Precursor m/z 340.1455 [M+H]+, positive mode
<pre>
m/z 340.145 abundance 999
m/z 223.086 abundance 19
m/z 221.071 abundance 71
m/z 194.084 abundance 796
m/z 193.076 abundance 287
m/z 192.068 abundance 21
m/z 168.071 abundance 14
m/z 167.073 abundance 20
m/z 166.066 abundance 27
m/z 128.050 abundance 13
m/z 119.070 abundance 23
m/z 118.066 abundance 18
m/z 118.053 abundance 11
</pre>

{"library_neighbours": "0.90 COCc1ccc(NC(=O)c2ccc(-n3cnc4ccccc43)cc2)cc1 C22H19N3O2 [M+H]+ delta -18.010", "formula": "C22H17N3O", "smiles": "O=C(c1ccc(-n2cnc3ccccc32)cc1)N1CCc2ccccc21", "instrument": "Bruker timsTOF Pro 2", "collision_energy": "stepped 20/40/60 eV", "ccs": "190.8"}
